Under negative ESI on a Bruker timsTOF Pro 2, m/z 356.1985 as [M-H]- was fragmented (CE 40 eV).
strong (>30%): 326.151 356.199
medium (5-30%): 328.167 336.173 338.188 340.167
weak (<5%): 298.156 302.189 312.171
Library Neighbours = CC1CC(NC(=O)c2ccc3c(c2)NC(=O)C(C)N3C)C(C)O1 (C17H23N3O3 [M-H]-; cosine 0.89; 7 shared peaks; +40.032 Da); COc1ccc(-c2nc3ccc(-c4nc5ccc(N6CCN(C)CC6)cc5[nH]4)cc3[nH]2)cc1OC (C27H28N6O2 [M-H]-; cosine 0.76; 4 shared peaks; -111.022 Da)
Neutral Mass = 357.2052
Formula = C20H27N3O3
Fragments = 340.167 C19H22N3O3-, 338.188 C20H24N3O2-, 328.167 C18H22N3O3-, 326.151 C18H20N3O3-
Rdbe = 9
Smiles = c1(C(=O)N2CCC(C3CCCO3)CC2)ccc2c(c1)NC(=O)C(C)N2C
